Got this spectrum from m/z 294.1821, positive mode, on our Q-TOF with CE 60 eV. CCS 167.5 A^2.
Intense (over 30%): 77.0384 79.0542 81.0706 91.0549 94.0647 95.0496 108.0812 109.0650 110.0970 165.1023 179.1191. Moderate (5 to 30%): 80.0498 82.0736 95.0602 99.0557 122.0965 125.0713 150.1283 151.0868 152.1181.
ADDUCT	[M+H]+
FORMULA	C15H23N3O3
SMILES	CCc1nnc(C23CCCC2CN(C(=O)C(C)(C)O)C3)o1
